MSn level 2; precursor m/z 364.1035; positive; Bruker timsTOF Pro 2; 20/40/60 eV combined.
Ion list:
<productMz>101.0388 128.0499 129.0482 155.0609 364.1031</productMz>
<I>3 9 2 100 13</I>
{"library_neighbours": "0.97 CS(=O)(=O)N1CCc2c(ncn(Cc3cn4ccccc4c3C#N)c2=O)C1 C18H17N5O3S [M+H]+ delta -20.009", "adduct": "[M+H]+", "formula": "C19H14FN5S", "precursor_ion": "C19H15FN5S+", "fragments": "155.0609 C10H7N2+, 128.0499 C9H6N+, 101.0388 C8H5+", "groups": "nitrile, thioether, benzene ring, pyridine, aryl fluoride", "smiles": "c1(-c2ccccc2F)nnc(SCc2cn3ccccc3c2C#N)n1C", "name": "2-({[5-(2-fluorophenyl)-4-methyl-4H-1,2,4-triazol-3-yl]sulfanyl}methyl)indolizine-1-carbonitrile"}
